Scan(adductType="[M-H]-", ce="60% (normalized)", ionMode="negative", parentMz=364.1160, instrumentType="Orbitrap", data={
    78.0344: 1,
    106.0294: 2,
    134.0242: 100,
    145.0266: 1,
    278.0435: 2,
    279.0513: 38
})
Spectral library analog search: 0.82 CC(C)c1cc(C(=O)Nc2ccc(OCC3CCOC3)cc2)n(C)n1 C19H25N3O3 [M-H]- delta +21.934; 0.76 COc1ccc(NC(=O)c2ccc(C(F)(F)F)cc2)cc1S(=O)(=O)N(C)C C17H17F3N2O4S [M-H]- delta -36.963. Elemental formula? C19H18F3NO3. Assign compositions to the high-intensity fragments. 279.0513 C14H8F3NO2-; 134.0242 C7H4NO2-. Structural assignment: O=C(Nc1ccc(OCC2CCCO2)cc1)c1cccc(C(F)(F)F)c1.
